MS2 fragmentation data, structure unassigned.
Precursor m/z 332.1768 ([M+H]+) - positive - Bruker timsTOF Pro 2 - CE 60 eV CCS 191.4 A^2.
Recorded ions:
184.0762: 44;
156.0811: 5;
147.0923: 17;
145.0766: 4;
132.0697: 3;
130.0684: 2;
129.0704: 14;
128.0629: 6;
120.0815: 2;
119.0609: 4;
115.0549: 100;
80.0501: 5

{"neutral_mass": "331.1685", "fragments": "184.0762 C12H10NO+, 156.0811 C11H10N+, 147.0923 C9H11N2+, 115.0549 C9H7+, 80.0501 C5H6N+", "formula": "C21H21N3O", "smiles": "Cn1c(C(=O)N2CCCC2c2ccncc2)ccc1-c1ccccc1"}
